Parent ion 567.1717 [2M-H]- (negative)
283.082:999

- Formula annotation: C12H11F3N4O
- Equivalents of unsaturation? 8
- MS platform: Bruker timsTOF Pro 2
- Collision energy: 20 eV
- CCS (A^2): 239.4
